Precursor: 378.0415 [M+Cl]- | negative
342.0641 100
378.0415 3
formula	C13H12F3N5OS
fragments	342.0641 C13H11F3N5OS-
smiles	Cc1nnc(N2CC(NC(=O)c3ccc(C(F)(F)F)nc3)C2)s1
instrument	Orbitrap ID-X
collision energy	NCE 15
